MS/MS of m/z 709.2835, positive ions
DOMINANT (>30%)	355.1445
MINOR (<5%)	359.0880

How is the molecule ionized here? [2M+H]+. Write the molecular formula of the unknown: C20H19FN2O3. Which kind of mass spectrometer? Bruker timsTOF Pro 2. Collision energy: 20 eV. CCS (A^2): 240.5.
